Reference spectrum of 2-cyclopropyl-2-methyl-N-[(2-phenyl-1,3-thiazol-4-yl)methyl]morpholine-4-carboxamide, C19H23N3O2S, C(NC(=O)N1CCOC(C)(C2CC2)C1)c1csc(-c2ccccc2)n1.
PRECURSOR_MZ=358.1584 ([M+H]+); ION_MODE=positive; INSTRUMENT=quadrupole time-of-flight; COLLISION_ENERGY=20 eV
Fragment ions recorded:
m/z         Intensität  Zuordnung
217.0435    100         C11H9N2OS+
358.1592    48          C19H24N3O2S+
142.1232    29          C8H16NO+
174.0378    21          C10H8NS+
Collision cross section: 187.4
